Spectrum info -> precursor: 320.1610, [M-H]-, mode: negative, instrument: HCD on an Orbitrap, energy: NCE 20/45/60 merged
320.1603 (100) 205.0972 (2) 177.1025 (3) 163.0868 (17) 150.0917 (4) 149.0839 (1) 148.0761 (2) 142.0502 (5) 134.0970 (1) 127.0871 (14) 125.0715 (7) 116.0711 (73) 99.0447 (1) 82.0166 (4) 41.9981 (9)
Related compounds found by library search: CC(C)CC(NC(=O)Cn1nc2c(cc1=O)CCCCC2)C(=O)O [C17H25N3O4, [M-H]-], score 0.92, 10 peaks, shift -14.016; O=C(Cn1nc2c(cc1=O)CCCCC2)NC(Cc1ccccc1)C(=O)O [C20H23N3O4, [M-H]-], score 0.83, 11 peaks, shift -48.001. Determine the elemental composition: C16H23N3O4. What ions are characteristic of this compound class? 41.9981 = cyanate. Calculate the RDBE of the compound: 7. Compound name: 3-Methyl-2-(2-(3-oxo-2H,3H,5H,6H,7H,8H,9H-cyclohepta(C)pyridazin-2-YL)acetamido)butanoic acid. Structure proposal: CC(C)C(NC(=O)Cn1nc2c(cc1=O)CCCCC2)C(=O)O.
